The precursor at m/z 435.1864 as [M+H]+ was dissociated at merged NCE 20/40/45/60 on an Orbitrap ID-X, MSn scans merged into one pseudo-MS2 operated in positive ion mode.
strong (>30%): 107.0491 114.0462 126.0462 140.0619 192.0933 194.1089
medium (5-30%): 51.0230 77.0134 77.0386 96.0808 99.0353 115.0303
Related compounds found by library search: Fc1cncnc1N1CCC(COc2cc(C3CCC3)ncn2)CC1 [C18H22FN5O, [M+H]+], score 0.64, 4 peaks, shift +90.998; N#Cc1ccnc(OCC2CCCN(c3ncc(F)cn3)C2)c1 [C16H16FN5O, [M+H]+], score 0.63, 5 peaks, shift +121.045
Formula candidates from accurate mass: C21H27FN4O3S (+0.8 ppm), C16H27F5N4O2S (+3.8 ppm), C27H28FO2P (-4.5 ppm); 94 CHNOPSFCl formulas within 5 ppm
Formula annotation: C21H27FN4O3S
Proposed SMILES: CC(C)S(=O)(=O)c1ccc(CC(=O)NCC2CCN(c3ncc(F)cn3)CC2)cc1
